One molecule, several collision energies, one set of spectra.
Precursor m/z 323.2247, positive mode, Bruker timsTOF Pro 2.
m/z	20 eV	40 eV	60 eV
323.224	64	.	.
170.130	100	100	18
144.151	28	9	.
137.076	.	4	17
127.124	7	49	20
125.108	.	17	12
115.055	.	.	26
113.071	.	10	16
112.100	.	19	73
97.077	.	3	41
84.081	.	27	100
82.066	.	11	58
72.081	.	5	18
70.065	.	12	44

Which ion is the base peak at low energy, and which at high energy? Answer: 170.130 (C8H16N3O+) and 84.081 (C5H10N+), respectively.
1. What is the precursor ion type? [M+H]+
2. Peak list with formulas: 170.130 C8H16N3O+, 144.151 C7H18N3+, 137.076 C9H10F+, 127.124 C7H15N2+, 125.108 C7H13N2+, 113.071 C5H9N2O+, 112.100 C6H12N2+, 97.077 C5H9N2+
3. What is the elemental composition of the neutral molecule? C17H27FN4O
4. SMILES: c1(CCNC(=O)NCC2CN(C)CCN2C)ccc(F)cc1C
